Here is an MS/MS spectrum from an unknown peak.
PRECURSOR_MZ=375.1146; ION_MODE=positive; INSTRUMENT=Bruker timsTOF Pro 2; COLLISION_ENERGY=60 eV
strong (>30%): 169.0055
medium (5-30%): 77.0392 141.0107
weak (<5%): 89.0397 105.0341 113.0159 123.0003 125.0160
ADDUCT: [M+H]+
FORMULA: C16H23ClN2O4S
SMILES: c1cc(C(=O)O)cc(CN2CCC(NS(=O)(=O)CCC)CC2)c1Cl
